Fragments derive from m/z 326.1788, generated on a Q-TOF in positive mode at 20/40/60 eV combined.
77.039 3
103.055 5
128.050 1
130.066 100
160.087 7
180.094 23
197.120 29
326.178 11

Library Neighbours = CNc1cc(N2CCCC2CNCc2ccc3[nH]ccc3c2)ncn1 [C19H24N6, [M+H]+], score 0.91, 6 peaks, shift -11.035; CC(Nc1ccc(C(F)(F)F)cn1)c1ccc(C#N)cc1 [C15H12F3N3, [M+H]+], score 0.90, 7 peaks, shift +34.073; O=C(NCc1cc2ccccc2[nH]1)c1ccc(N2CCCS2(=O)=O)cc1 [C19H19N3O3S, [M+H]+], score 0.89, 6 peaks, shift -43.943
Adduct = [M+H]+
Formula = C18H20FN5
Precursor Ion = C18H21FN5+
Fragments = 197.120 C9H14FN4+; 180.094 C9H11FN3+; 130.066 C9H8N+
Diagnostic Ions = 77.039 = phenyl
Smiles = FC1CC(CNCc2cccc3[nH]ccc23)N(c2cccnn2)C1
